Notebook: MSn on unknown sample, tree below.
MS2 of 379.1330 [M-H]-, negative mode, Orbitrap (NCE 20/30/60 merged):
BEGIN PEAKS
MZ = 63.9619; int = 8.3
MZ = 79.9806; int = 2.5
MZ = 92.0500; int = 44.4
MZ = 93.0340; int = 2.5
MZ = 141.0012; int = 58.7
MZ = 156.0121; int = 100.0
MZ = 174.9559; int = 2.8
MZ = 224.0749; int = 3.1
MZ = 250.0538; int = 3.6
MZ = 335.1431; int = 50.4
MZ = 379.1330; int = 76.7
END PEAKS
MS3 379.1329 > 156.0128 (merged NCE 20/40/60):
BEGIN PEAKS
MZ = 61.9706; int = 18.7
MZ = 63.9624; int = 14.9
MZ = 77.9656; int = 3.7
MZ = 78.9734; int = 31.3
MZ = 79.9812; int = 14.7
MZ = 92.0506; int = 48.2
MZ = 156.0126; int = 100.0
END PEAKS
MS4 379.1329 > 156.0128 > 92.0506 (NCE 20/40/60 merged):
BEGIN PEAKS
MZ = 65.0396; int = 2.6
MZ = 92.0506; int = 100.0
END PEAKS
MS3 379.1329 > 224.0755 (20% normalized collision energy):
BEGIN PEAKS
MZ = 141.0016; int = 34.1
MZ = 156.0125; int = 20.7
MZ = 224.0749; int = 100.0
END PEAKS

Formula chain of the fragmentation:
C18H23N2O5S- -(C12H17NO3)-> C6H6NO2S- -(O2S)-> C6H6N-
C18H23N2O5S- -(C7H9NO3)-> C11H14NO2S-
FORMULA: C18H24N2O5S
SMILES: C=CCC(C)NC(=O)C1CCN(S(=O)(=O)c2ccc(C(=O)O)cc2)CC1
